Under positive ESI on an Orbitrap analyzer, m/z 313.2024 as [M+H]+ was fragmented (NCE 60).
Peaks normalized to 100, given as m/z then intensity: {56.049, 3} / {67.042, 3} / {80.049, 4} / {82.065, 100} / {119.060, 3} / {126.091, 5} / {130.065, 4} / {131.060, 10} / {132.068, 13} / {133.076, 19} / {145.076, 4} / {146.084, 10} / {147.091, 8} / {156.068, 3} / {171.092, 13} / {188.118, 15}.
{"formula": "C18H24N4O", "smiles": "Cc1cc(C)n(-c2ccccc2NC(=O)CCC2CCNC2)n1"}
